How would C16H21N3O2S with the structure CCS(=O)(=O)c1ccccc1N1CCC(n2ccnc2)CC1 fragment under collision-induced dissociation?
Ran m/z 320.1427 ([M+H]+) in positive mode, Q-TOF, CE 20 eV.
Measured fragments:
198.0590 : 52
200.0570 : 3
252.1062 : 83
254.1036 : 5
320.1436 : 100
Collision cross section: 166.5
